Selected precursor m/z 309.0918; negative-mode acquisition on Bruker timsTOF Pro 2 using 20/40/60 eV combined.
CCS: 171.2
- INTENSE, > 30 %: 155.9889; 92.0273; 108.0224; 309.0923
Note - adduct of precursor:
[M-H]-
Elemental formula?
C14H18N2O4S
Double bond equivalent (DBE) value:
7
SMILES:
CC(c1nc(C(C)(C)C)no1)S(=O)(=O)c1ccc(O)cc1
